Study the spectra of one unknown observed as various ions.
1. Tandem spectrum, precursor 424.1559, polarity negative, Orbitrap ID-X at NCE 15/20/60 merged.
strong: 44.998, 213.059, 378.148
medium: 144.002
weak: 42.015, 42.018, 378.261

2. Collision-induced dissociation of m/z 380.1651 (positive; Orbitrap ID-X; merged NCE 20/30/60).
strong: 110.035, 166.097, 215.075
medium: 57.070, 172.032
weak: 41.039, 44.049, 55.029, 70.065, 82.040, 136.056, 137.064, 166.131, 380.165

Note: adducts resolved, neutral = 379.1577 from 424.1559 as [M+HCOO]-, 379.1578 from 380.1651 as [M+H]+.
So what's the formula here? C18H23ClFN5O
Top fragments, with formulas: from the [M+H]+ precursor, 215.075 C10H13ClFN2+, 172.032 C8H8ClFN+, 166.097 C8H12N3O+, 110.035 C4H4N3O+, 57.070 C4H9+
Tentative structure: CC(C)Cn1cc(NC(=O)N2CCN(c3ccc(F)cc3Cl)CC2)cn1
